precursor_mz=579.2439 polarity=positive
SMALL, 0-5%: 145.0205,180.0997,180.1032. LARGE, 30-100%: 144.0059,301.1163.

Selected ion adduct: [2M+Na]+
Molecular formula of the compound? C14H18N2O4
Write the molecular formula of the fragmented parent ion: C28H36N4NaO8+
Which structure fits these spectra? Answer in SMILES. CCOC(=O)C1CCCN(C(=O)c2cccnc2O)C1
Identify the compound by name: ethyl 1-(2-hydroxypyridine-3-carbonyl)piperidine-3-carboxylate
Instrument: Bruker timsTOF Pro 2
Which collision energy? 60 eV
CCS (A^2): 227.4
